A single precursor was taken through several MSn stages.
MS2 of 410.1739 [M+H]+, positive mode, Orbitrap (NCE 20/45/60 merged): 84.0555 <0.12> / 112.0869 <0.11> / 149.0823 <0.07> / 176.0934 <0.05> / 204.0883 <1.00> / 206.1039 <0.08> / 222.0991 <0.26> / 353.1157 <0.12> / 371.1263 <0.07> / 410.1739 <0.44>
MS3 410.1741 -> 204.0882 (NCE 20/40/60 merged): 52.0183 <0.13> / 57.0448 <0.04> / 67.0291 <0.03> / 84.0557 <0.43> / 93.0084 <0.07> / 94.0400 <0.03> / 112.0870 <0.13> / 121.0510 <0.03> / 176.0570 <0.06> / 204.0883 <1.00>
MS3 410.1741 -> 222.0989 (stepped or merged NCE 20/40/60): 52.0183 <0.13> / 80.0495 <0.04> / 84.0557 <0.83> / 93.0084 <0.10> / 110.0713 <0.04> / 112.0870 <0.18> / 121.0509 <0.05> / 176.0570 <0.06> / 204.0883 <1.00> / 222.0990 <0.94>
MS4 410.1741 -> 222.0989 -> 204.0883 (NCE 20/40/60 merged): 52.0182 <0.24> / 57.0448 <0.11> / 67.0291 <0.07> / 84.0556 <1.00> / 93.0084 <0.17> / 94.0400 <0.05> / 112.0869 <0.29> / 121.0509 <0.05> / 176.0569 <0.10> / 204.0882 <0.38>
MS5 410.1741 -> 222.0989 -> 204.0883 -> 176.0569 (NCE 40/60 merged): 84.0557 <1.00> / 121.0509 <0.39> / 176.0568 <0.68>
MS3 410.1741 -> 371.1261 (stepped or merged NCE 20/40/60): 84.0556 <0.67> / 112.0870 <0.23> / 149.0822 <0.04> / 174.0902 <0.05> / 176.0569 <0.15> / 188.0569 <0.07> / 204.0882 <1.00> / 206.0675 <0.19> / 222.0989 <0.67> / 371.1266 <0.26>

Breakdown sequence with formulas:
C20H21FN7O2+ -(FH6N)-> C20H15N6O2+
Formula	C20H20FN7O2
Smiles	CCN1Cc2c(ccc(F)c2C#N)OC(C)CNC(=O)c2c(N)nn3ccc1nc23
Name	elzovantinib
